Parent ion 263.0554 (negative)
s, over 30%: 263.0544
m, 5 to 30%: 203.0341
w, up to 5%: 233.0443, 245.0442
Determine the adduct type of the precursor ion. [M-H]-
Candidate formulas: C11H14F2O3S (-1.9 ppm), C14H13FO2S (+2.5 ppm), C13H12O6 (-2.7 ppm); 14 CHNOPSFCl formulas within 5 ppm
Which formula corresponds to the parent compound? C13H12O6
Major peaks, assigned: 245.0442 C13H9O5-; 203.0341 C11H7O4-
Identify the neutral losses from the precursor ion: H2O (water) to 245.0442
Which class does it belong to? Organoheterocyclic compounds > Benzopyrans > 1-benzopyrans
Biosynthetic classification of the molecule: Polyketides / Chromanes / Chromones
Compound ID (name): Penialidin F
What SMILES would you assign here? CC1(O)Cc2oc3cc(O)c(O)cc3c(=O)c2CO1
Which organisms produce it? Penicillium simplicissimum, Penicillium janthinellum and others
Which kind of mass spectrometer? Orbitrap ID-X
CE: NCE 20%
